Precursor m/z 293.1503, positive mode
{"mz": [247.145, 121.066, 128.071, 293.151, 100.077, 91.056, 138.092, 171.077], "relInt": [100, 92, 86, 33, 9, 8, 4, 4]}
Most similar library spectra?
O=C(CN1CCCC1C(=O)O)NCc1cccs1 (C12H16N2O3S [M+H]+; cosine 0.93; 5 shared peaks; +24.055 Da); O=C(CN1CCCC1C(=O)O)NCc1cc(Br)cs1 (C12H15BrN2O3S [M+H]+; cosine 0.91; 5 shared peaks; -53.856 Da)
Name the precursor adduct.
[M+H]+
Neutral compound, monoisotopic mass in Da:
292.1423
Molecular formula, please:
C15H20N2O4
Annotate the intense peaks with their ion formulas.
247.145 C14H19N2O2+; 128.071 C6H10NO2+; 121.066 C8H9O+
Characteristic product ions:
91.056 = benzyl/tropylium
Best-matching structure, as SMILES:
COc1ccccc1CNC(=O)CN1CCCC1C(=O)O
Which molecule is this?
1-({[(2-methoxyphenyl)methyl]carbamoyl}methyl)pyrrolidine-2-carboxylic acid
MS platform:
Bruker timsTOF Pro 2
Which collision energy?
20 eV
CCS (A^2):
173.1
